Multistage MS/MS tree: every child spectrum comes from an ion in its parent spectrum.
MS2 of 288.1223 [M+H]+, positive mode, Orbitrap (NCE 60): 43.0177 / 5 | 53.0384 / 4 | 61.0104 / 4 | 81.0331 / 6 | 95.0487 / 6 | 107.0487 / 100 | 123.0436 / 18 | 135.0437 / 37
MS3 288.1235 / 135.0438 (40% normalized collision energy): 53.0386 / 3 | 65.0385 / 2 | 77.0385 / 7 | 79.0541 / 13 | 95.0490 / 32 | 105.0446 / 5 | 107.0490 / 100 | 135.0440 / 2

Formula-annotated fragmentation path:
C16H18NO4+, minus C8H11NO2 gives C8H7O2+
1. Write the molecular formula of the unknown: C16H17NO4
2. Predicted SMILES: CN(Cc1ccc(C(=O)O)cc1)C(=O)c1cc(C)oc1C
